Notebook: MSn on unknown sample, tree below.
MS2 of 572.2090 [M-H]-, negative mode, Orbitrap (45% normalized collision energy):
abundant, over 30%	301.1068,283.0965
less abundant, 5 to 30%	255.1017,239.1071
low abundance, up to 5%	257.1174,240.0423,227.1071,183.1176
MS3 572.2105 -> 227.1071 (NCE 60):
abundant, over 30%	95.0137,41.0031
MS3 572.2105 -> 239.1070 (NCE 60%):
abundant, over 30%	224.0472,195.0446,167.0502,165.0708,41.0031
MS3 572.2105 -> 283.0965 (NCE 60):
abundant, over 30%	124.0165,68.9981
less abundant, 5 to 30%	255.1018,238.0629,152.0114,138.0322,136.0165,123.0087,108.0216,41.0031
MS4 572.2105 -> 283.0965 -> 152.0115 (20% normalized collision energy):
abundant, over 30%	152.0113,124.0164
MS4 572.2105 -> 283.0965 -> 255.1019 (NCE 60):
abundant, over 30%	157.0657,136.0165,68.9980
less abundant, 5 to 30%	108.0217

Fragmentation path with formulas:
C33H34NO6S- -(C18H19NO4S)-> C15H15O2-
C33H34NO6S- -(C17H19NO4S)-> C16H15O2-
C33H34NO6S- -(C16H19NO2S)-> C17H15O4- -(C10H11)-> C7H4O4-
C33H34NO6S- -(C16H19NO2S)-> C17H15O4- -(CO)-> C16H15O3-
1. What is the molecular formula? C33H35NO6S
2. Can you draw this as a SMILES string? O=S(=O)(c1ccc(NC(=O)c2cc(Cc3ccccc3C(C)C)c(O)c(O)c2O)cc1)c1ccccc1C(C)(C)C
3. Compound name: TW-37
